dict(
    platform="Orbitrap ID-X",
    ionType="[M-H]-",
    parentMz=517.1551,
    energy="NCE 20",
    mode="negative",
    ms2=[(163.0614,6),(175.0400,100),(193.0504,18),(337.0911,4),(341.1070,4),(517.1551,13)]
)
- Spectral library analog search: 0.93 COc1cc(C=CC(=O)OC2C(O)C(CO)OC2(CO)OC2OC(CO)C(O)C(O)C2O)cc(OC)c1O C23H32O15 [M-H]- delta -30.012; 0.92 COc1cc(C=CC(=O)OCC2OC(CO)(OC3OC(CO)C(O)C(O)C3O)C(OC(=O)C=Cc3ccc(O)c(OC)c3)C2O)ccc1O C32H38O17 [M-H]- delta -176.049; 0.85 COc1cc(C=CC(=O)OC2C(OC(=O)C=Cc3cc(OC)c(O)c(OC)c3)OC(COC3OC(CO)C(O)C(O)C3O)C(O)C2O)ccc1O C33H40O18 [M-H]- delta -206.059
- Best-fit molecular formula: C22H30O14
- Likely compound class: Cinnamic acids and derivatives / Hydroxycinnamic acids and derivatives
- NP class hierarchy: Shikimates and Phenylpropanoids > Phenylpropanoids (C6-C3)
- Putative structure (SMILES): COc1cc(C=CC(=O)OC2C(O)C(CO)OC2(CO)OC2OC(CO)C(O)C(O)C2O)ccc1O
- Substance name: Sibiricose A5
- Known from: Polygala tenuifolia, Polygala sibirica, Polygala arillata
